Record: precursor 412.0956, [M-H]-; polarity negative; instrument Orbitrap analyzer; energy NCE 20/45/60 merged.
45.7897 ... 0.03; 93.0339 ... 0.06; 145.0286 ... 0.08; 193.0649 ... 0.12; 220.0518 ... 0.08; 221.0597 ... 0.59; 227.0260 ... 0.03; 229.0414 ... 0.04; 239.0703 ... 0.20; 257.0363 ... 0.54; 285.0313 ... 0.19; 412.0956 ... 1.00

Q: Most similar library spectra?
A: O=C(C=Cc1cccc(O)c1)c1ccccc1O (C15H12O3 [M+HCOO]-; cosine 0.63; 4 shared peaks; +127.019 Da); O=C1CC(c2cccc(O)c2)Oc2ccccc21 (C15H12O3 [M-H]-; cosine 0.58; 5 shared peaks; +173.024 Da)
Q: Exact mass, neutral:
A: 413.1030
Q: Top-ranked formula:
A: C22H20ClNO5
Q: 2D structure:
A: O=C1C(=O)N(CC2CCCO2)C(c2ccc(O)cc2)C1=C(O)c1ccc(Cl)cc1
